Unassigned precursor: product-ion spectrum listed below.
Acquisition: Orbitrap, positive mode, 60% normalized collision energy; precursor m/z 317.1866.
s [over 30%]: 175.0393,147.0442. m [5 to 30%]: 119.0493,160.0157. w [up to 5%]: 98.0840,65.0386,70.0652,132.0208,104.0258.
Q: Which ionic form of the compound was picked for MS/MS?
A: [M+H]+
Q: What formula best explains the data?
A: C18H24N2O3
Q: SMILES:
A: COc1ccc2occ(C(=O)N3CCN(C)CC3C(C)C)c2c1
